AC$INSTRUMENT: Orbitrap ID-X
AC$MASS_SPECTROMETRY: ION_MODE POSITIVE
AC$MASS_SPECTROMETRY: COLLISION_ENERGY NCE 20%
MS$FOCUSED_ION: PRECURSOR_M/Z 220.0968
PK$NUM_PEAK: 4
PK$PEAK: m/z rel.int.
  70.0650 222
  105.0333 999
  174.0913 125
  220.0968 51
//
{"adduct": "[M+H]+", "neutral_mass": "219.0895", "candidate_formulas": "C12H13NO3 (-0.1 ppm), C10H15F2NS (+0.9 ppm), C7H14ClN5O (+3.8 ppm), C6H14N5O2P (+4.6 ppm)", "formula": "C12H13NO3", "neutral_losses": "CH2O2 (formic acid (or H2O + CO)) to 174.0913", "groups": "carboxylic acid; amide; benzene ring; pyrrolidine", "smiles": "O=C(O)C1CCCN1C(=O)c1ccccc1"}
